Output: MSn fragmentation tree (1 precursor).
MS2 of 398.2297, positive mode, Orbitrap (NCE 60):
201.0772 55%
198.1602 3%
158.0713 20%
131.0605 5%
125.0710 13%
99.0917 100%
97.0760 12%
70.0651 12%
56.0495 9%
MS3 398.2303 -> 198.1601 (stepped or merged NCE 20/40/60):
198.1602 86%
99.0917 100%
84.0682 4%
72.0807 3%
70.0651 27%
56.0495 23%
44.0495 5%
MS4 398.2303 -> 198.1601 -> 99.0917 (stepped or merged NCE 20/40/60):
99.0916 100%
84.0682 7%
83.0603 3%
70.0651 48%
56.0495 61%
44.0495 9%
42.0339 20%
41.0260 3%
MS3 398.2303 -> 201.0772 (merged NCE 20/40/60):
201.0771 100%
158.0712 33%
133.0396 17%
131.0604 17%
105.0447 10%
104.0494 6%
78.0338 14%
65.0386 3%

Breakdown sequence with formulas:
C20H28N7O2+ -(C10H8N4O)-> C10H20N3O+ -(C5H9NO)-> C5H11N2+
C20H28N7O2+ -(C10H19N3O)-> C10H9N4O+
Question: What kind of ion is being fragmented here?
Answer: [M+H]+
Question: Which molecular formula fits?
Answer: C20H27N7O2
Question: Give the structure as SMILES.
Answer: O=C(CN1CCN(C(=O)NCc2cccnc2-n2ccnc2)CC1)N1CCCC1
